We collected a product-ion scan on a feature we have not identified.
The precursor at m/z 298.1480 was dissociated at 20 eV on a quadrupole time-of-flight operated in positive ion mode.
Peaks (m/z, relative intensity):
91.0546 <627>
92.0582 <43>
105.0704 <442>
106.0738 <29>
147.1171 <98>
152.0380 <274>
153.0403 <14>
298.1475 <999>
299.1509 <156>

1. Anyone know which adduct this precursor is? [M+H]+
2. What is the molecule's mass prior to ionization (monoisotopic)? 297.1399
3. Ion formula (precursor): C15H24NO3S+
4. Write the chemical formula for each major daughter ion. 152.0380 C4H10NO3S+, 105.0704 C8H9+, 91.0546 C7H7+
5. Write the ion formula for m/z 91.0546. C7H7+
6. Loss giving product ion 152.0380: C11H14
7. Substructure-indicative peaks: 91.0546 = benzyl/tropylium
8. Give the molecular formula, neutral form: C15H23NO3S
9. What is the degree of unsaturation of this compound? 5
10. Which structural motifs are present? alcohol, secondary amine, benzene ring
11. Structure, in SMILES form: CC(C)C(CNC1CS(=O)(=O)CC1O)c1ccccc1
